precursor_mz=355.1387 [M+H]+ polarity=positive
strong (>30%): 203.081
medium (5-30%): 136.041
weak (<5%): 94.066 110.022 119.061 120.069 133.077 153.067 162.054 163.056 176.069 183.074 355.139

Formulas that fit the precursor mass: C16H17F3N4O2 (+3.0 ppm), C14H23FO9 (-3.4 ppm), C13H23F5O3S (+7.4 ppm); 82 CHNOPSFCl formulas within 10 ppm. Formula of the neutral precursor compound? C16H17F3N4O2. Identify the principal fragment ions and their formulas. 203.081 C11H11N2O2+, 153.067 C7H9N2O2+, 136.041 C7H6NO2+. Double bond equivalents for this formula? 9. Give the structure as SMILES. C(=O)(NC1CCCc2cn(CC(F)(F)F)nc21)c1cccnc1OC. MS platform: Bruker timsTOF Pro 2. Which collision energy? 20/40/60 eV combined. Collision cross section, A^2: 176.0.
